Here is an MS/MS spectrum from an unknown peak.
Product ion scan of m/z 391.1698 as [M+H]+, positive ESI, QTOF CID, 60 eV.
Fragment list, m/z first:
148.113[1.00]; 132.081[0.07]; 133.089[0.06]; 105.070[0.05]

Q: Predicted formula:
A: C20H26N2O4S
Q: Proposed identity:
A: 1-(2,5-dimethoxybenzenesulfonyl)-4-(2,6-dimethylphenyl)piperazine
Q: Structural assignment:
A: COc1ccc(OC)c(S(=O)(=O)N2CCN(c3c(C)cccc3C)CC2)c1
